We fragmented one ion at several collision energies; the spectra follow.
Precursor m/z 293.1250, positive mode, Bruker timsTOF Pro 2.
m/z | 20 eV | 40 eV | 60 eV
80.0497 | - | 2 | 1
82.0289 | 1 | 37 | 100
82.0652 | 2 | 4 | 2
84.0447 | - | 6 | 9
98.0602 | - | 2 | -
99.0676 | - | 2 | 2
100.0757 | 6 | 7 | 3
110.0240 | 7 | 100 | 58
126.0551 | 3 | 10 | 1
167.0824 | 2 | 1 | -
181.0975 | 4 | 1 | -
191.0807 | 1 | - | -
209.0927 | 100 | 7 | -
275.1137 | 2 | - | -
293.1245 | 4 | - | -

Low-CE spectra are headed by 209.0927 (C10H13N2O3+); high-CE spectra are headed by 82.0289 (C4H4NO+).
ADDUCT	[M+H]+
FRAGMENTS	209.0927 C10H13N2O3+; 126.0551 C6H8NO2+; 110.0240 C5H4NO2+; 82.0289 C4H4NO+
FORMULA	C13H16N4O4
SMILES	Cc1cc(C(=O)N2CCOC(C)C2c2nc(C)no2)on1
